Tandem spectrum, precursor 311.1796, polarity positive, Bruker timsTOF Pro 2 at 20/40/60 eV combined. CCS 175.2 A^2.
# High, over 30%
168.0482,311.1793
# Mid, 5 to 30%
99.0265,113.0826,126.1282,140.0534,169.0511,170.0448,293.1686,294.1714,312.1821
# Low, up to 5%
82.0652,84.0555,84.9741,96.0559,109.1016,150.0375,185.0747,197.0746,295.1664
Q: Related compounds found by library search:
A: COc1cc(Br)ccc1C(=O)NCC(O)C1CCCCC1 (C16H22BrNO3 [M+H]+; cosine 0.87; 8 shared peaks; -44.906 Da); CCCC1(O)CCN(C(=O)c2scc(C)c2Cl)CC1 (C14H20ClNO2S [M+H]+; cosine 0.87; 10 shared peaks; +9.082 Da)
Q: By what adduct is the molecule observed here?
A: [M+H]+
Q: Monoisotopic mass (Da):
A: 310.1715
Q: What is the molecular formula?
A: C16H26N2O2S
Q: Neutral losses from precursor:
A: H2O (water) to 293.1686
Q: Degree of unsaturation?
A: 5
Q: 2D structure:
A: CC(C)Cc1nc(C(=O)N2CCC(O)CC(C)(C)C2)cs1
